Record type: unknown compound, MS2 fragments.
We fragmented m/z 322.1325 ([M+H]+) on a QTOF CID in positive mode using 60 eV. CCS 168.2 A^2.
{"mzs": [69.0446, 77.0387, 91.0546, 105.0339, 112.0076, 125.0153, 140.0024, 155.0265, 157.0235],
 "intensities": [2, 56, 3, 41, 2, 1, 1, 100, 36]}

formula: C16H20ClN3O2
smiles: COc1ccc(CN2CC(OC)CC2c2ncc[nH]2)cc1Cl
